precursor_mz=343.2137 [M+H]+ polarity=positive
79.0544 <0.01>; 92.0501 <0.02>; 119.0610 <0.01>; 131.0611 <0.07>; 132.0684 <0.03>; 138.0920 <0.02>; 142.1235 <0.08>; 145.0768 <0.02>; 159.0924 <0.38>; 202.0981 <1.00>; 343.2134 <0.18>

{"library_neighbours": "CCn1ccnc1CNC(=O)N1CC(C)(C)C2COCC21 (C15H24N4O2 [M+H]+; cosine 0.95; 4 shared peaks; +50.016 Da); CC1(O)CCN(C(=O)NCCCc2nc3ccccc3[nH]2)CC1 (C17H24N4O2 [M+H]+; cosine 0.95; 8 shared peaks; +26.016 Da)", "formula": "C19H26N4O2", "fragments": "202.0981 C11H12N3O+; 159.0924 C10H11N2+; 142.1235 C8H16NO+", "groups": "urea, benzene ring, pyrrolidine, imidazole", "smiles": "O=C(NCCCc1nc2ccccc2[nH]1)N1CCC2(CCOCC2)C1", "instrument": "Bruker timsTOF Pro 2", "collision_energy": "stepped 20/40/60 eV", "ccs": "191.2"}
